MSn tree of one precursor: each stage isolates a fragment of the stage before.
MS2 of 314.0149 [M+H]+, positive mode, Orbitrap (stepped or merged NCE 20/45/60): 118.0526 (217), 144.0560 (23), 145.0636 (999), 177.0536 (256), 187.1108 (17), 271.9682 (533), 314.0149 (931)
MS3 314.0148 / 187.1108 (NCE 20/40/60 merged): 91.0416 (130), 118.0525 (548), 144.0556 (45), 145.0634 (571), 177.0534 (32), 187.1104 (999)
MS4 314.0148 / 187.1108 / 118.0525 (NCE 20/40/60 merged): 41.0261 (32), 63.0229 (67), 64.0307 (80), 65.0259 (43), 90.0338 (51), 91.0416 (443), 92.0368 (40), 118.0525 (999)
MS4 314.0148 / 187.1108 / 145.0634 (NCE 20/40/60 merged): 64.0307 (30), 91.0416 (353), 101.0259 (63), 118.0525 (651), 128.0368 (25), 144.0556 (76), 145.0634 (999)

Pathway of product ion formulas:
C11H13IN3+, minus I gives C11H13N3+, minus C3H6 gives C8H7N3+
{"formula": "C11H12IN3", "smiles": "CC(C)Nc1ncnc2ccc(I)cc12"}
